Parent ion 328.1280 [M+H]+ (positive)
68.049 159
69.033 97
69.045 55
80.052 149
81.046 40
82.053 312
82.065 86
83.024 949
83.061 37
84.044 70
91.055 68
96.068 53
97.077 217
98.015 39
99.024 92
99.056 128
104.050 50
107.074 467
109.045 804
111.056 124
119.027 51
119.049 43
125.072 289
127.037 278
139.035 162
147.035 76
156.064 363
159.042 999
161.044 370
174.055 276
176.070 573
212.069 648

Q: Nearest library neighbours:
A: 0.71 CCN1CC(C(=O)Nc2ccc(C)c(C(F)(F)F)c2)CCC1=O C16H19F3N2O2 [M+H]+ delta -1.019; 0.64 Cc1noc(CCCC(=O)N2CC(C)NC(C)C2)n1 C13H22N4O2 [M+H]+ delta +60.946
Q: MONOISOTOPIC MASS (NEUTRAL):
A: 327.1195
Q: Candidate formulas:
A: C14H21ClF3NO2 (-1.7 ppm), C15H16F3N3O2 (+3.9 ppm), C17H23ClFNS (-5.1 ppm); 51 CHNOPSFCl formulas within 10 ppm
Q: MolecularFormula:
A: C15H16F3N3O2
Q: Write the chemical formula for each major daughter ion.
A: 212.069 C11H9F3N+, 161.044 C7H6F3N+, 159.042 C8H6F3+, 83.024 C3H3N2O+, 82.053 C4H6N2+
Q: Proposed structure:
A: Cc1noc(CCCC(=O)Nc2ccc(C)c(C(F)(F)F)c2)n1
Q: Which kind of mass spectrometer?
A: Bruker timsTOF Pro 2
Q: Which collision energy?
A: 60 eV
Q: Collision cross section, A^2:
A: 175.6
